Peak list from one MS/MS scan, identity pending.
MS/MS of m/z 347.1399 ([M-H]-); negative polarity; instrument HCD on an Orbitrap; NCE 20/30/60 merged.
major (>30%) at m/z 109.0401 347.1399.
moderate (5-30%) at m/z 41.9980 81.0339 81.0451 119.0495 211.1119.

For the [M-H]- case the neutral comes to 347.1399 + 1.0073 = 348.1472 Da.
Within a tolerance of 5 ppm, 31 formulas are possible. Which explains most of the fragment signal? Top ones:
C11H18F2N8O3 +0.5 ppm, 100%
C21H20N2O3 -0.6 ppm, 100%
C13H24N4O5S +1.3 ppm, 100%
C16H21ClN6O +1.8 ppm, 100%
C15H21N6O2P +2.3 ppm, 100%
Fragment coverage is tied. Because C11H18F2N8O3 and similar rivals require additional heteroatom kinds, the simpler C21H20N2O3 is chosen (-0.6 ppm; RDBE 13).
Fragment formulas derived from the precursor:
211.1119 C15H15O-, loss of C6H4N2O2
119.0495 C8H7O-, loss of C13H12N2O2
109.0401 C5H5N2O-, loss of C16H14O2
81.0451 C4H5N2-, loss of C17H14O3
41.9980 CNO-, loss of C20H19NO2; cyanate
Fragment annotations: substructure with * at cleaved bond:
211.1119 *C(O)(c1ccc(C)cc1)c1ccc(C)cc1
109.0401 *NN=Cc1ccco1
Taken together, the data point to Cc1ccc(C(O)(C(=O)NN=Cc2ccco2)c2ccc(C)cc2)cc1 (C21H20N2O3).
